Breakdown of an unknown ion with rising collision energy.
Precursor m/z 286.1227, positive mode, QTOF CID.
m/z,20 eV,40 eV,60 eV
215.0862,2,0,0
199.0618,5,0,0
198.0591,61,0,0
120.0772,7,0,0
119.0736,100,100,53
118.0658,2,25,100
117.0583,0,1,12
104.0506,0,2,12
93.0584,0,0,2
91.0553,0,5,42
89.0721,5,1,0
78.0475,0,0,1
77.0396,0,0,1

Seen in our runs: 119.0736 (C8H9N+) tops the low-energy scan, 118.0658 (C8H8N+) tops the high-energy scan.
adduct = [M+H]+
fragments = 198.0591 C9H12NO2S+; 119.0736 C8H9N+; 118.0658 C8H8N+; 117.0583 C8H7N+; 91.0553 C7H7+
formula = C12H19N3O3S
smiles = CCNC(=O)NC(C)c1ccccc1NS(C)(=O)=O
